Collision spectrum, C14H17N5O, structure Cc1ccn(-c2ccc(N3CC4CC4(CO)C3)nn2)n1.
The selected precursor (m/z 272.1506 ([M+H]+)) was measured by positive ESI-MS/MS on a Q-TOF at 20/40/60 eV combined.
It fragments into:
peaks = [(77.0386,0.04,"C6H5+"),(79.0293,0.05,"C4H3N2+"),(81.0451,0.03,"C4H5N2+"),(83.0604,0.03,"C4H7N2+"),(105.0449,0.03,"C6H5N2+"),(120.0572,0.04,"C6H6N3+"),(132.0595,0.08),(133.0650,0.04),(146.0717,0.03,"C8H8N3+"),(159.0680,0.04,"C8H7N4+"),(176.0939,0.18,"C8H10N5+"),(188.0937,0.10,"C9H10N5+"),(200.0938,0.19,"C10H10N5+"),(212.0937,0.05,"C11H10N5+"),(214.1089,0.03,"C11H12N5+"),(242.1404,0.13,"C13H16N5+"),(254.1405,0.17,"C14H16N5+"),(272.1514,1.00,"C14H18N5O+")]
Collision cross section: 165.2
